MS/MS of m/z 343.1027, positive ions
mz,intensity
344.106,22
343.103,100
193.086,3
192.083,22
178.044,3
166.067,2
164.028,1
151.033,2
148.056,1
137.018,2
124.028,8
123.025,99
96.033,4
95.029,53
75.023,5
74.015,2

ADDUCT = [M+H]+
FORMULA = C17H15FN4OS
PRECURSOR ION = C17H16FN4OS+
SMILES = O=C(c1cccc(F)c1)N1CCN(c2nc3cccnc3s2)CC1
INSTRUMENT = Bruker timsTOF Pro 2
COLLISION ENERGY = 20/40/60 eV combined
CCS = 183.1
